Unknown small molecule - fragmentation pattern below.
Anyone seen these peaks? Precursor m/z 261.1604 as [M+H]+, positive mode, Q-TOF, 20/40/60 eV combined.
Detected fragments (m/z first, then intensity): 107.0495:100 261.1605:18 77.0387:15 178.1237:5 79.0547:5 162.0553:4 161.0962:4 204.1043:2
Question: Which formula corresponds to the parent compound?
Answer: C15H20N2O2
Question: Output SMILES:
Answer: O=C(NC1CC1)N(Cc1cccc(O)c1)CC1CC1
